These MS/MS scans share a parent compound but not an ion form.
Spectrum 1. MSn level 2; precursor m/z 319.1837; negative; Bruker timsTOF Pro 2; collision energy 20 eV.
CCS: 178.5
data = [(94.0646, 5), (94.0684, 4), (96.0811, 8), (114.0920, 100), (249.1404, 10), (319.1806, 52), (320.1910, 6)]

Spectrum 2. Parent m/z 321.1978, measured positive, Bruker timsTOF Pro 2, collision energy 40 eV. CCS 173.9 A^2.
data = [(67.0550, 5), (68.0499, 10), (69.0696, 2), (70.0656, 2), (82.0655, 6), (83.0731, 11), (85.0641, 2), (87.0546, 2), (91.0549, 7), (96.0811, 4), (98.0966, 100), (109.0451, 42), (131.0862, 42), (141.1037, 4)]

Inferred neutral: 320.1910 from 319.1837 as [M-H]-, 320.1905 from 321.1978 as [M+H]+
Formula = C18H25FN2O2
Fragments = from the [M+H]+ precursor, 109.0451 C7H6F+, 98.0966 C6H12N+, 83.0731 C5H9N+, 82.0655 C5H8N+, 68.0499 C4H6N+
Smiles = CN(CC(O)C1CC1)C(=O)NCC1(c2ccc(F)cc2)CCC1
